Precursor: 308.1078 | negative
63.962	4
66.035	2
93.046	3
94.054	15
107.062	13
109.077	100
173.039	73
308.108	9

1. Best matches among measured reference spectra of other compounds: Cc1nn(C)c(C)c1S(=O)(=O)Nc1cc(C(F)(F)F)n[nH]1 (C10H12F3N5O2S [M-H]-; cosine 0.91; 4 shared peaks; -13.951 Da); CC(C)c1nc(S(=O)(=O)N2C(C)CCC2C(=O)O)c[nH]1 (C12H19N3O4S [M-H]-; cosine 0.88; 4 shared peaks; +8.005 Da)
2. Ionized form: [M-H]-
3. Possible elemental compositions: C14H16F5NO (-0.4 ppm), C22H15NO (-0.9 ppm), C14H19N3O3S (+1.2 ppm); 21 CHNOPSFCl formulas within 5 ppm
4. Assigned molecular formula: C14H19N3O3S
5. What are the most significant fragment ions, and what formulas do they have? 173.039 C6H9N2O2S-; 109.077 C6H9N2-; 107.062 C6H7N2-; 94.054 C5H6N2-; 63.962 O2S-
6. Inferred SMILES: c1(NS(=O)(=O)c2c(C)nn(C)c2C)cc(CC)ccc1O
7. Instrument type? Orbitrap ID-X, MSn scans merged into one pseudo-MS2
8. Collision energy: NCE 20/30/40/60 merged
